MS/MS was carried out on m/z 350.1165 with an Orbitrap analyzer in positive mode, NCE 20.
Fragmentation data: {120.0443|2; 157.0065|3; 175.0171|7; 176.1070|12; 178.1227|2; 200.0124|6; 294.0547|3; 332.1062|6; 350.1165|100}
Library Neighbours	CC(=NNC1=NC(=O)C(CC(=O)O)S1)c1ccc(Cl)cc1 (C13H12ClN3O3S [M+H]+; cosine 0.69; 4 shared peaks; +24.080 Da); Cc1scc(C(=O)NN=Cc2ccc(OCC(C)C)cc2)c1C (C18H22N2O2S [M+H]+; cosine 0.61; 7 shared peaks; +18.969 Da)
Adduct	[M+H]+
Formula	C16H19N3O4S
Precursor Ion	C16H20N3O4S+
Fragments	332.1062 C16H18N3O3S+; 294.0547 C12H12N3O4S+; 200.0124 C6H6N3O3S+; 176.1070 C11H14NO+; 175.0171 C5H7N2O3S+
Groups	carboxylic acid; thioether; benzene ring
Smiles	CCCCOc1ccc(C=NNC2=NC(=O)C(CC(=O)O)S2)cc1
